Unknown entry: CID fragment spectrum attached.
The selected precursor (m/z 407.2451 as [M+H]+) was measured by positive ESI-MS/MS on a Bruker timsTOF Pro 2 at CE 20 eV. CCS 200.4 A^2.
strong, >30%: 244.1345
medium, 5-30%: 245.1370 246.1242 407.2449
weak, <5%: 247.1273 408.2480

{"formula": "C24H30N4O2", "rdbe": "12", "groups": "amide; benzene ring; pyridine; piperazine", "smiles": "CC1CCCN(C(=O)CCC(=O)N2CCN(c3ccccn3)CC2)c2ccccc21", "name": "1-(5-methyl-2,3,4,5-tetrahydro-1H-1-benzazepin-1-yl)-4-[4-(pyridin-2-yl)piperazin-1-yl]butane-1,4-dione"}
